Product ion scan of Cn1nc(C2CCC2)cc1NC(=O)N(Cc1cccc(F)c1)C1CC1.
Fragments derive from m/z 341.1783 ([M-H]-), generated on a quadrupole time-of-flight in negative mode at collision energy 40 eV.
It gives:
# m/z,intensidad,asignación
95.0295,100.0,C6H4F-
107.0478,5.7,
109.0451,29.8,C7H6F-
122.0717,20.6,C6H8N3-
134.0408,11.3,C8H5FN-
148.0519,27.1,C7H6N3O-
150.1040,21.7,C8H12N3-
162.0725,8.1,C10H9FN-
162.1030,11.3,C9H12N3-
164.0878,12.4,C10H11FN-
285.1154,3.8,C15H14FN4O-
